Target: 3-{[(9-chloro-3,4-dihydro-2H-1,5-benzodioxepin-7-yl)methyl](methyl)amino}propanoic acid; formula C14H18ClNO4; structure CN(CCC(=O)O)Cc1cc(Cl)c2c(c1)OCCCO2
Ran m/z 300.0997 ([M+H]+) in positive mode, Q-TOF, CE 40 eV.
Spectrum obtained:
77.039   3
105.071   7
115.055   3
133.066   9
138.995   2
141.011   5
151.032   2
157.006   18
169.006   100
169.043   3
197.037   69
